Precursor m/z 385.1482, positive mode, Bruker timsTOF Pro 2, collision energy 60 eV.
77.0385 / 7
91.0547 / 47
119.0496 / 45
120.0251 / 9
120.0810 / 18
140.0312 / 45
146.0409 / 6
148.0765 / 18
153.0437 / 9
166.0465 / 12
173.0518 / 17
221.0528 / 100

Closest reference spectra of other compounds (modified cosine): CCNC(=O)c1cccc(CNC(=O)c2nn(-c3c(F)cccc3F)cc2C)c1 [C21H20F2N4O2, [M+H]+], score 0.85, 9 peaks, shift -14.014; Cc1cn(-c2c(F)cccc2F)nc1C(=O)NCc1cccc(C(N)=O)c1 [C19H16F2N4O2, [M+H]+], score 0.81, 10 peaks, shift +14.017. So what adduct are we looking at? [M+H]+. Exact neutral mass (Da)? 384.1398. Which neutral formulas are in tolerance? C16H26F2O6S (-2.3 ppm), C11H20F3N8O2P (+2.7 ppm), C20H18F2N4O2 (+3.0 ppm), C19H20N4O5 (-6.4 ppm), C10H22ClFN10OS (+9.9 ppm); 126 CHNOPSFCl formulas within 10 ppm. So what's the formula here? C20H18F2N4O2. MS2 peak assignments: 221.0528 C11H7F2N2O+; 153.0437 C10H5N2+; 120.0810 C8H10N+; 119.0496 C8H7O+; 91.0547 C7H7+. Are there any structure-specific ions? 91.0547 = benzyl/tropylium, 77.0385 = phenyl. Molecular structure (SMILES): CNC(=O)c1cccc(CNC(=O)c2nn(-c3c(F)cccc3F)cc2C)c1.
